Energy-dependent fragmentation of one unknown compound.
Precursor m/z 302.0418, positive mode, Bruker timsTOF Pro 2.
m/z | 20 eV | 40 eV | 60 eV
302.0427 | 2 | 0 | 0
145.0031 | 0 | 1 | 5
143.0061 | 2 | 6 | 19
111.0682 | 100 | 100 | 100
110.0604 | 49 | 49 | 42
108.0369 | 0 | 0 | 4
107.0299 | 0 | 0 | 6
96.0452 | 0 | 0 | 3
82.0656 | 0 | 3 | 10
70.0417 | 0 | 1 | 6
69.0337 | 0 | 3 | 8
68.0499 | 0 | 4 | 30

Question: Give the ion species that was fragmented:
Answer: [M+H]+
Question: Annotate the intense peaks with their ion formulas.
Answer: 143.0061 C7H5ClF+; 111.0682 C6H9NO+; 110.0604 C6H8NO+; 82.0656 C5H8N+; 68.0499 C4H6N+
Question: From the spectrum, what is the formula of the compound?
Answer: C13H13ClFNO2S
Question: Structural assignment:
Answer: Cc1nc(CS(=O)Cc2ccc(F)cc2Cl)oc1C
